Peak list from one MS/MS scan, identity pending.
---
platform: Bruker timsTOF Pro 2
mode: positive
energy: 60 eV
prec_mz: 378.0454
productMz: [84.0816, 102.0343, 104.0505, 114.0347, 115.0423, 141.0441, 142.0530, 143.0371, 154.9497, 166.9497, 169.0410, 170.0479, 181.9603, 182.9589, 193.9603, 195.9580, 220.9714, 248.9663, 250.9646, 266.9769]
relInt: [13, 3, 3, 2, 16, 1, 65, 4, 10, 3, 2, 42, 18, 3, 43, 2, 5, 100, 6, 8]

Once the [M+H]+ adduct is accounted for, M = 378.0454 - 1.0073 = 377.0381 Da.
Allowing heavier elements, C16H16BrN3O3 fits at +1.6 ppm (RDBE 10).
Going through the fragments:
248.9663 C10H6BrN2O+, loss of C6H11NO2
220.9714 C9H6BrN2+, loss of C7H11NO3
170.0479 C10H6N2O+, loss of C6H11BrNO2
154.9497 C6H4Br+, loss of C10H13N3O3
142.0530 C9H6N2+, loss of C7H11BrNO3
84.0816 C5H10N+, loss of C11H7BrN2O3; tetrahydropyridinium (piperidine type)
Bond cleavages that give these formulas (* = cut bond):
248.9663 *C(=O)c1cn(-c2ccc(Br)cc2)cn1
220.9714 *c1cn(-c2ccc(Br)cc2)cn1
170.0479 *C(=O)c1cn(-c2ccc(*)cc2)cn1
154.9497 *c1ccc(Br)cc1
Name: (2R)-1-[1-(4-bromophenyl)-1H-imidazole-4-carbonyl]piperidine-2-carboxylic acid; Formula: C16H16BrN3O3; SMILES: O=C(O)C1CCCCN1C(=O)c1cn(-c2ccc(Br)cc2)cn1
